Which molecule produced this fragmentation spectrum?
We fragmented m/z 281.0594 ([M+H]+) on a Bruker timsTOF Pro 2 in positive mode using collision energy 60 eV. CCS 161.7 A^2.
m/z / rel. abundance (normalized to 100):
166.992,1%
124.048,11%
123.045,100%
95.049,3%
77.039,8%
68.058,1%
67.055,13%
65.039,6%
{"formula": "C12H12N2O4S", "groups": "carboxylic acid, amide, furan, thiazole", "name": "2-{[(3,5-dimethylfuran-2-yl)formamido]methyl}-1,3-thiazole-4-carboxylic acid", "smiles": "Cc1cc(C)c(C(=O)NCc2nc(C(=O)O)cs2)o1"}
